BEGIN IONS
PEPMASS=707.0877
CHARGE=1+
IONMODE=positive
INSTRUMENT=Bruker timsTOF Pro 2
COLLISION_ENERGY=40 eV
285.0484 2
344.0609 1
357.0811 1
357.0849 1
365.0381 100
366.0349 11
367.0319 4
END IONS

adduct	[2M+Na]+
formula	C14H12F2N2O4S
